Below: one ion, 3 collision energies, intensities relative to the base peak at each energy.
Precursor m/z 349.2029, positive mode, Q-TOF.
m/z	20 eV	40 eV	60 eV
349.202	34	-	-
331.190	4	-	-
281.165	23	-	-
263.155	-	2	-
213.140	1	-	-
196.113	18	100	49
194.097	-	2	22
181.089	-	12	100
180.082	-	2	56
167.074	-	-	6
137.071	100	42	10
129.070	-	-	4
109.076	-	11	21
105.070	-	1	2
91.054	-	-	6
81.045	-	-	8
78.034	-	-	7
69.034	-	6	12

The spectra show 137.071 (C7H9N2O+) as the strongest signal at low energy, with 181.089 (C13H11N+) taking its place at high energy.
- The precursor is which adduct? [M+H]+
- Assigned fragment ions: 281.165 C18H21N2O+, 196.113 C14H14N+, 194.097 C14H12N+, 181.089 C13H11N+, 180.082 C13H10N+, 137.071 C7H9N2O+, 109.076 C6H9N2+, 69.034 C4H5O+
- Molecular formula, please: C21H24N4O
- Can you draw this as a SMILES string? Cc1ccc(CC(NC(=O)CCCn2cccn2)c2ccccn2)cc1
